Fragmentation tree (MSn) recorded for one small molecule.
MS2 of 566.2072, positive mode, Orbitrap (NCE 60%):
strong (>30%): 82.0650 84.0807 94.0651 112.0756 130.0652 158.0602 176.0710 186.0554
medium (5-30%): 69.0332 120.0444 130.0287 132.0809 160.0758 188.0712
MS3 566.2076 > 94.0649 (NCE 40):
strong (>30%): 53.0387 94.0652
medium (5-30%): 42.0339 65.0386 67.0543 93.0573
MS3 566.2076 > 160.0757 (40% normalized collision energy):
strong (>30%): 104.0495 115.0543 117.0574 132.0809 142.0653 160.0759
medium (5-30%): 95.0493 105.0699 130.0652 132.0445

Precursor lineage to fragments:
C31H29ClN7O2+ -(C25H21ClN6O2)-> C6H8N+
C31H29ClN7O2+ -(C21H19ClN6O)-> C10H10NO+
Which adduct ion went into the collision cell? [M+H]+
Suggest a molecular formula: C31H28ClN7O2
Compound: THZ2
Annotation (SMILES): CN(C)CC=CC(=O)Nc1cccc(C(=O)Nc2cccc(Nc3ncc(Cl)c(-c4c[nH]c5ccccc45)n3)c2)c1
